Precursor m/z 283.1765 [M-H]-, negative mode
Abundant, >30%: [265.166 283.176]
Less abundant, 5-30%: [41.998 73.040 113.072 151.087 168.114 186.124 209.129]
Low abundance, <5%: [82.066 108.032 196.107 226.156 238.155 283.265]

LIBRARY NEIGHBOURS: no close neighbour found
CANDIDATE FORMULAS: C13H27ClF2N2 (+2.4 ppm), C11H26F2N4S (-3.0 ppm), C13H24N4O3 (-3.7 ppm), C11H23F3N4O (+4.9 ppm); 5 CHNOPSFCl formulas within 5 ppm
FORMULA: C13H24N4O3
NEUTRAL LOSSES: H2O (water) to 265.166
CLASS: Organic acids and derivatives > Carboxylic acids and derivatives > Amino acids, peptides, and analogues
GROUPS: amide; secondary amine; pyrrolidine
SMILES: CC(C)CC(NC(=O)C1CCCN1)C(=O)NCC(N)=O
NAME: Melanostatin
REPORTED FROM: Streptomyces clavifer
INSTRUMENT: Orbitrap ID-X
COLLISION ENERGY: NCE 20/30/60 merged
